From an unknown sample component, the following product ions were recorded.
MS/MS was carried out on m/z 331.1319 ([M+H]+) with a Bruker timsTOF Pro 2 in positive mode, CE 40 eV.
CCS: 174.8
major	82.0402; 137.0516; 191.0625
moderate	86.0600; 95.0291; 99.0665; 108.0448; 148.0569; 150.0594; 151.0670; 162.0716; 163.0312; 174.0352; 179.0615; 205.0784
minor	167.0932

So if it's [M+H]+, the molecule itself is 331.1319 - 1.0073 = 330.1246 Da.
Candidates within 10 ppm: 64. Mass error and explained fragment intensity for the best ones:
C16H19N4O2P +0.2 ppm, 90%
C12H16F2N6O3 -1.7 ppm, 96%
C15H15FN6O2 +1.7 ppm, 100%
C13H20FN4O3P -3.3 ppm, 96%
C10H16ClFN10 +4.3 ppm, 97%
C15H15FN6O2 was retained as the molecular formula: +1.7 ppm, RDBE 11, best fragment agreement.
Top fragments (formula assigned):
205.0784 C11H10FN2O+, loss of C4H6N4O
191.0625 C10H8FN2O+, loss of C5H8N4O
174.0352 C10H5FNO+, loss of C5H11N5O
163.0312 C8H4FN2O+, loss of C7H12N4O
151.0670 C8H8FN2+, loss of C7H8N4O2
137.0516 C7H6FN2+, loss of C8H10N4O2
99.0665 C3H7N4+, loss of C12H9FN2O2
95.0291 C6H4F+, loss of C9H12N6O2
82.0402 C3H4N3+, loss of C12H12FN3O2
Spectrum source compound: O=C(CCCc1nc(-c2ccc(F)cc2)no1)NCc1c[nH]nn1, C15H15FN6O2.
